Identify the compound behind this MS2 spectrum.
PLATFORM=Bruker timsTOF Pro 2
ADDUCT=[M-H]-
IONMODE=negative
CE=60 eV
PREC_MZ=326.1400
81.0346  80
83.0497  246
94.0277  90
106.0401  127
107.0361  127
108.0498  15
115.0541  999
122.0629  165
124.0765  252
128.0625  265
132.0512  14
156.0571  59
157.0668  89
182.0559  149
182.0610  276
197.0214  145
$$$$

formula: C19H21NO4
smiles: Cc1ccc(C(C)NC(=O)CC2(C(=O)O)Cc3ccccc3C2)o1
